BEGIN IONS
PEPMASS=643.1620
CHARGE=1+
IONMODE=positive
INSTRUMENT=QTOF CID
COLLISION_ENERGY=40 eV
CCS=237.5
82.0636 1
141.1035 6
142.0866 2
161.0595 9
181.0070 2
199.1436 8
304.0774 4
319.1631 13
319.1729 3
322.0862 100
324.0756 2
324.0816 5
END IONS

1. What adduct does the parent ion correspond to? [2M+H]+
2. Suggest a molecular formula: C14H15N3O4S
3. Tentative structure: O=C(O)C1CC2CCC1N2S(=O)(=O)c1c[nH]c2ncccc12
4. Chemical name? 7-{1H-pyrrolo[2,3-b]pyridine-3-sulfonyl}-7-azabicyclo[2.2.1]heptane-2-carboxylic acid
